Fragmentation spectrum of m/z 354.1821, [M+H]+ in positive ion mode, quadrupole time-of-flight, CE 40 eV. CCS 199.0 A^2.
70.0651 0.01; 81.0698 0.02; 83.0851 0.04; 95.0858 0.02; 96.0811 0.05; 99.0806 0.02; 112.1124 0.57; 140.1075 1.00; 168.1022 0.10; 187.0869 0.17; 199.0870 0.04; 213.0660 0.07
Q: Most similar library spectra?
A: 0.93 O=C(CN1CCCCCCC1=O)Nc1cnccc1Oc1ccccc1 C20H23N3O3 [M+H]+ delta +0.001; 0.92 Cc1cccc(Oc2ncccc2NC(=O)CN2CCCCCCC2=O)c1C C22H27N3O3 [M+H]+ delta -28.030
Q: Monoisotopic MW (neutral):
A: 353.1739
Q: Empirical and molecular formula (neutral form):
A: C20H23N3O3
Q: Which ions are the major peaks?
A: 213.0660 C12H9N2O2+; 187.0869 C11H11N2O+; 168.1022 C9H14NO2+; 140.1075 C8H14NO+; 112.1124 C7H14N+
Q: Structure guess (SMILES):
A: O=C(CN1CCCCCCC1=O)Nc1ccc(Oc2ccncc2)cc1
Q: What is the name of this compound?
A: 2-(2-oxoazocan-1-yl)-N-[4-(pyridin-4-yloxy)phenyl]acetamide
